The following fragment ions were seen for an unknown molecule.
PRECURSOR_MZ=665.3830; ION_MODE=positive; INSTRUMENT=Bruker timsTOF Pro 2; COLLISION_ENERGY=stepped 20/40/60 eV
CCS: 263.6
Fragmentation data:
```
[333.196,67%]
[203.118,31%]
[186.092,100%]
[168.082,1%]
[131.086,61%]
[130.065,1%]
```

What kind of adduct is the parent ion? [2M+H]+
MolecularFormula: C22H24N2O
SMILES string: O=C(CCCc1c[nH]c2ccccc12)NC1CCCc2ccccc21
